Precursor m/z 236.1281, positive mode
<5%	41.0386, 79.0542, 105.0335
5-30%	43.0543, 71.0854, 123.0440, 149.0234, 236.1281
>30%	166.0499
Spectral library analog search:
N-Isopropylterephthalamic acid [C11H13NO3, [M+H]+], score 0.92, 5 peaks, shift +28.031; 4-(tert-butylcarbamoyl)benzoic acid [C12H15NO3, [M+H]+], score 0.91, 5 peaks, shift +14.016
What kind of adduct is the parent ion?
[M+H]+
Exact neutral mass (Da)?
235.1208
Which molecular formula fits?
C13H17NO3
What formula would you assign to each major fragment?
166.0499 C8H8NO3+, 149.0234 C8H5O3+, 123.0440 C7H7O2+, 71.0854 C5H11+, 43.0543 C3H7+
Do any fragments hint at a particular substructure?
105.0335 = benzoyl
Connectivity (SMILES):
C(NC(=O)c1ccc(C(=O)O)cc1)C(C)(C)C
Proposed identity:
4-[(2,2-dimethylpropyl)carbamoyl]benzoic acid
MS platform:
Orbitrap ID-X
CE:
NCE 30%
